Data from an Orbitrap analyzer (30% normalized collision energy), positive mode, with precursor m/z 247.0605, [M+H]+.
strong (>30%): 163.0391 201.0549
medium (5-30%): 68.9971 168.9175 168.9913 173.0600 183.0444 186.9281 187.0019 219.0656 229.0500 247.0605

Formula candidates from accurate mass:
C6H16ClN2O4P (-1.6 ppm), C13H10O5 (+1.6 ppm), C14H14S2 (-1.9 ppm), C7H16Cl2N2O3 (-2.3 ppm), C14H6N4O (-3.8 ppm); 12 CHNOPSFCl formulas within 5 ppm
Top-ranked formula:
C13H10O5
Formula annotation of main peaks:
229.0500 C13H9O4+, 219.0656 C12H11O4+, 201.0549 C12H9O3+, 183.0444 C12H7O2+
Which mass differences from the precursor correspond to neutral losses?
H2O (water) to 229.0500, CO (carbon monoxide) to 219.0656
What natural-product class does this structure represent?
Shikimates and Phenylpropanoids; Styrylpyrones; Kavalactones and derivatives
Structure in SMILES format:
O=c1cc(O)cc(C=Cc2ccc(O)c(O)c2)o1
Can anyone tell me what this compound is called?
hispidin
